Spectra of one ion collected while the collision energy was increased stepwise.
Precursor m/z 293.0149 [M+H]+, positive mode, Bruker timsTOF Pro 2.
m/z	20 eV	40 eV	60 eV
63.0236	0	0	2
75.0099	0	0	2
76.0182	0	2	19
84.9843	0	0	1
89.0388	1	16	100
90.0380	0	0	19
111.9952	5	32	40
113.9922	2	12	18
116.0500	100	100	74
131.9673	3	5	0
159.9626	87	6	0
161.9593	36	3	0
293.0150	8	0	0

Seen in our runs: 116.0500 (C8H6N+) tops the low-energy scan, 89.0388 (C7H5+) tops the high-energy scan.
1. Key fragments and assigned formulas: 159.9626 C5H3ClNOS+, 116.0500 C8H6N+, 111.9952 C5H3ClN+, 89.0388 C7H5+, 76.0182 C5H2N+
2. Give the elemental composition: C13H9ClN2O2S
3. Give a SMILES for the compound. N#Cc1cccc(CS(=O)(=O)c2ncccc2Cl)c1
